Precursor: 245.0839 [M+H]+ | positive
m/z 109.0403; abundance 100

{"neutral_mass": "244.0760", "formula": "C12H9FN4O", "precursor_ion": "C12H10FN4O+", "smiles": "Cc1cc(-c2nc(-c3ccccc3F)no2)[nH]n1", "instrument": "Bruker timsTOF Pro 2", "collision_energy": "40 eV", "ccs": "146.7"}
